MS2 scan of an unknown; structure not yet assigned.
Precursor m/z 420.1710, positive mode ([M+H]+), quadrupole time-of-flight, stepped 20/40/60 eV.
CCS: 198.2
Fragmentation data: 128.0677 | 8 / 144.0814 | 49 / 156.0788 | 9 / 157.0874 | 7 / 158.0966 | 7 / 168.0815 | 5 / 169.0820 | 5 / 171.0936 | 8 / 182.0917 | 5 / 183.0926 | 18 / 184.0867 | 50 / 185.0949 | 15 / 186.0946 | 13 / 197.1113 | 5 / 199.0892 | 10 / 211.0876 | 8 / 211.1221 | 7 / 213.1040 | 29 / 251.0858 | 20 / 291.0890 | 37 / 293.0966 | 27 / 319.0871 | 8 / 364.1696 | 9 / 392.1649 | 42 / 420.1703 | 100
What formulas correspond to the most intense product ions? 319.0871 C14H15N4O3S+, 211.0876 C13H11N2O+, 184.0867 C11H10N3+, 183.0926 C12H11N2+. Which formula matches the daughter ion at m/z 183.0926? C12H11N2+. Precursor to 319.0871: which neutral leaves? C5H11NO. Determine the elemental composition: C19H25N5O4S. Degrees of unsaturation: 10. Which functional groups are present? amide, sulfonamide, benzene ring, morpholine. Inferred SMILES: Cc1c(C(=O)N2CCOCC2C)nnn1-c1cccc2c1CCN(S(C)(=O)=O)C2.
